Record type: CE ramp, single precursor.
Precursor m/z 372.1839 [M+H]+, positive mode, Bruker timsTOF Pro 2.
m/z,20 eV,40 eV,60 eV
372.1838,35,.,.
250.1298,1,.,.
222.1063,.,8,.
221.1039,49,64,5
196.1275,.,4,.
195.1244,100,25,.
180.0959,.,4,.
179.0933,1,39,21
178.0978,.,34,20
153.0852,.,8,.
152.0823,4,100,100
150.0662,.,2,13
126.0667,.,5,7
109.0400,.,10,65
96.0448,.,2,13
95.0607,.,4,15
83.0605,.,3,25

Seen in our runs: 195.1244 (C9H15N4O+) tops the low-energy scan, 152.0823 (C7H10N3O+) tops the high-energy scan.
Which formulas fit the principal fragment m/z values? 221.1039 C10H13N4O2+; 195.1244 C9H15N4O+; 179.0933 C8H11N4O+; 178.0978 C9H12N3O+; 152.0823 C7H10N3O+; 150.0662 C7H8N3O+; 109.0400 C5H5N2O+; 96.0448 C5H6NO+. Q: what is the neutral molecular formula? C19H22FN5O2. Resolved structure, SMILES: COc1ccnc(N2CCN(C(=O)NC3CC3c3cccc(F)c3)CC2)n1.
